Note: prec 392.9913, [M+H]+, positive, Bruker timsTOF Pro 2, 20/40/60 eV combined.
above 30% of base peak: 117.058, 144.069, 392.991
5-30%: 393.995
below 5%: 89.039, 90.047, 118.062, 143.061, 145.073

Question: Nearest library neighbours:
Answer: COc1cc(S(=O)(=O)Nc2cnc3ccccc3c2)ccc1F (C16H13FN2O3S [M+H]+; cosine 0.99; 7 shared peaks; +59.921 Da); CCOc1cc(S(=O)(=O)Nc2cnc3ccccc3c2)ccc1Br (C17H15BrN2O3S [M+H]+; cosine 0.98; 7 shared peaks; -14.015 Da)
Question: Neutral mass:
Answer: 391.9830
Question: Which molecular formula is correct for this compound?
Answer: C16H13BrN2O3S
Question: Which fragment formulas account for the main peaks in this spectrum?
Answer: 144.069 C9H8N2+
Question: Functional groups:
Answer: methoxy, sulfonamide, benzene ring, pyridine, aryl bromide
Question: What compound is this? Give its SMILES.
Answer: c1c(NS(=O)(=O)c2ccc(Br)c(OC)c2)cnc2ccccc12
